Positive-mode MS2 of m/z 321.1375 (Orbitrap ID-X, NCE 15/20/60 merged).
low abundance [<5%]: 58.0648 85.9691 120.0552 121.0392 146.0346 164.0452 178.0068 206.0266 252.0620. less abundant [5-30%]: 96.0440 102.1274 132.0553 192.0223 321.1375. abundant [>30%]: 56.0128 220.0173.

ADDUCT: [M+H]+
NEUTRAL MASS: 320.1307
PRECURSOR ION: C15H21N4O2S+
FRAGMENTS: 220.0173 C9H6N3O2S+; 192.0223 C8H6N3OS+; 120.0552 C6H6N3+; 102.1274 C6H16N+; 96.0440 C5H6NO+
FORMULA: C15H20N4O2S
RDBE: 8
GROUPS: amide, thioether, pyridine
SMILES: C(=O)(CSc1nc(=O)n2ccccc2n1)N(C(C)C)C(C)C
